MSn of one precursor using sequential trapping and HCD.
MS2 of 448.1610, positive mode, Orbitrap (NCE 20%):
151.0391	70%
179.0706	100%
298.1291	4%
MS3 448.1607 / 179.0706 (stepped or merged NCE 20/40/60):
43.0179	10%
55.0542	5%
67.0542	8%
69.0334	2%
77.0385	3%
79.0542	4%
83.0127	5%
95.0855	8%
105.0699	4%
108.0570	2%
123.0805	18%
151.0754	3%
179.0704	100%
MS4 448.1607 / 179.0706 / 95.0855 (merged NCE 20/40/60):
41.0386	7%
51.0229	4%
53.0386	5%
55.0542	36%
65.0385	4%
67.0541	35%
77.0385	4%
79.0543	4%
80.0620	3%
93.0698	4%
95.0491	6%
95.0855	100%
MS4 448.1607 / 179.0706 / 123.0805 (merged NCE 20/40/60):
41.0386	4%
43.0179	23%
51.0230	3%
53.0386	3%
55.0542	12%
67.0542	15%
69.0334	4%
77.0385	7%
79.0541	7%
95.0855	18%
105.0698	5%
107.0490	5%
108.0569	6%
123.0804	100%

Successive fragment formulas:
C22H26NO9+, minus C12H15NO6 gives C10H11O3+, minus C3O3 gives C7H11+
C22H26NO9+, minus C12H15NO6 gives C10H11O3+, minus C2O2 gives C8H11O+
Ion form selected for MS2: [M+H]+. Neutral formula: C22H25NO9. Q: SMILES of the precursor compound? Cc1cc(OC(=O)c2c(C)c(C)c(O)c(C)c2O)cc(O)c1C(=O)NC(C(=O)O)C(C)O.
